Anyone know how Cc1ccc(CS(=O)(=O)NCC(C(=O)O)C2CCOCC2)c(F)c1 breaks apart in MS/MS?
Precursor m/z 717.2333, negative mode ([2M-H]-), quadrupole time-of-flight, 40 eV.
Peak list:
Tall (>30%): 358.113 [C16H21FNO5S-] | Medium (5-30%): 202.034 [C8H9FNO2S-], 182.028 [C8H8NO2S-], 172.098 [C8H14NO3-]
CCS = 247.5
